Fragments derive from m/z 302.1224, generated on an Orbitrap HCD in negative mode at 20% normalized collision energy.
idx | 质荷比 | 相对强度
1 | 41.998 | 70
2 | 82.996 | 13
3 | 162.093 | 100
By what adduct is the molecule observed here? [M-H]-. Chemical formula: C17H21NO2S. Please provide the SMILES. CCC(C(=O)NCCC(O)c1cccs1)c1ccccc1.
